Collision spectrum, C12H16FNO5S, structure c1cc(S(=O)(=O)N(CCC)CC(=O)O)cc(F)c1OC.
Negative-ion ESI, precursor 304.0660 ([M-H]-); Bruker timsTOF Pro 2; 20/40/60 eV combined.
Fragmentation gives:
75.0245 | 3 C6H3-; 105.0349 | 8 C7H5O-; 110.0181 | 47 C6H3FO-; 125.0412 | 49 C7H6FO-; 126.0120 | 3; 189.0028 | 100 C7H6FO3S-; 246.0607 | 7 C10H13FNO3S-; 304.0685 | 8 C12H15FNO5S-
CCS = 167.5
